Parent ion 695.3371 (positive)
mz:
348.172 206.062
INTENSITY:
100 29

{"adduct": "[2M+H]+", "formula": "C18H22FN3O3", "groups": "amide, lactam, tertiary amine, benzene ring, piperazine, morpholine, aryl fluoride", "smiles": "O=C(c1cc(N2CCCC2=O)ccc1F)N1CCN2CCOCC2C1", "name": "1-(4-fluoro-3-{octahydropyrazino[2,1-c][1,4]oxazine-8-carbonyl}phenyl)pyrrolidin-2-one", "instrument": "Bruker timsTOF Pro 2", "collision_energy": "stepped 20/40/60 eV", "ccs": "262.3"}
